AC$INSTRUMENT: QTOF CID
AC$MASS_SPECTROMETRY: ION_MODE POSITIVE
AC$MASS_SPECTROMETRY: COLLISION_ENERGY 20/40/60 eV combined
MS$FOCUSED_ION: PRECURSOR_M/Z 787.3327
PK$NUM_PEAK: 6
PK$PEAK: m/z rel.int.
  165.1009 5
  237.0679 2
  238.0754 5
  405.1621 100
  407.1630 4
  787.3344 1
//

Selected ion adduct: [2M+Na]+. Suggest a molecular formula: C22H26N2O2S. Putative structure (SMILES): C1CCN(C(=O)CCNC(=O)CSC(c2ccccc2)c2ccccc2)C1.
